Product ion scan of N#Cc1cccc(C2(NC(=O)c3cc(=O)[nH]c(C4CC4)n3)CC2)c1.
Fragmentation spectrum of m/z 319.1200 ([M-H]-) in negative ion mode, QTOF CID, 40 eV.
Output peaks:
mz Abund Annotation
66.035 12 C4H4N-
133.041 8 C7H5N2O-
134.049 9 C7H6N2O-
135.057 100 C7H7N2O-
165.046 9 C11H5N2-
191.061 18
191.083 10
301.109 11 C18H13N4O-
Collision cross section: 187.9
